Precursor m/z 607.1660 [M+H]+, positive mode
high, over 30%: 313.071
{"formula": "C28H30O15", "class": "Isoflavonoid O-glycosides", "groups": "alcohol, methoxy, glycoside, benzene ring", "smiles": "COc1cc2c(=O)c(-c3ccc4c(c3)OCO4)coc2cc1OC1OC(COC2OCC(O)(CO)C2O)C(O)C(O)C1O", "instrument": "Orbitrap ID-X", "collision_energy": "NCE 20%"}
